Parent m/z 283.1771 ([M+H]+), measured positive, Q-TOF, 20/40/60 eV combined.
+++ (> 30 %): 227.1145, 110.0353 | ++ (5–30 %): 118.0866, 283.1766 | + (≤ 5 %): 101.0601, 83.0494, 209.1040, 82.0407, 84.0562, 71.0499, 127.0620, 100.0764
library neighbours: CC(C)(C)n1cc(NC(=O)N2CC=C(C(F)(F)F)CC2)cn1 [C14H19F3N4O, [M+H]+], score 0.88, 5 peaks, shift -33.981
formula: C13H22N4O3
fragments: 227.1145 C9H15N4O3+, 209.1040 C9H13N4O2+, 118.0866 C5H12NO2+, 110.0353 C4H4N3O+, 101.0601 C5H9O2+, 84.0562 C3H6N3+, 83.0494 C5H7O+, 82.0407 C3H4N3+
neutral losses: C4H8 (butene) to 227.1145
smiles: CC(C)(C)n1cc(NC(=O)NC2(CO)CCOC2)cn1
